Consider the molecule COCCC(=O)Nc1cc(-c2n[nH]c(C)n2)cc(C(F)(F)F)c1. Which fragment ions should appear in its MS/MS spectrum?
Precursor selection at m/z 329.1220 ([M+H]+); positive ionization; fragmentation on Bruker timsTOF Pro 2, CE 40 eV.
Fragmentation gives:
peaks = [(221.065, 6), (223.080, 12), (226.060, 44), (241.071, 12), (243.086, 100), (269.065, 11), (282.073, 4), (297.096, 6)]
CCS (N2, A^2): 178.6
